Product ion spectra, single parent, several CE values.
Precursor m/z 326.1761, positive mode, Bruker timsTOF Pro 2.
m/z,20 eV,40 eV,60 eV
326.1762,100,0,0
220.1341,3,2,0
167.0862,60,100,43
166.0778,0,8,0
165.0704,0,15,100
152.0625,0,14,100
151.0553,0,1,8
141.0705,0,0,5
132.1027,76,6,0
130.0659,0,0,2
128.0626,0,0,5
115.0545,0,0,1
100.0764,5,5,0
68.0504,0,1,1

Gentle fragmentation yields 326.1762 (C20H24NO3+) as the main ion, while stronger fragmentation makes 165.0704 (C13H9+) the main ion.
1. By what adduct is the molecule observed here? [M+H]+
2. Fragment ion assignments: 167.0862 C13H11+; 165.0704 C13H9+; 132.1027 C6H14NO2+
3. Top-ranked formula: C20H23NO3
4. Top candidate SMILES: COC1CN(C(=O)C(c2ccccc2)c2ccccc2)CC1OC
5. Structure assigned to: 1-[(3R,4S)-3,4-dimethoxypyrrolidin-1-yl]-2,2-diphenylethan-1-one
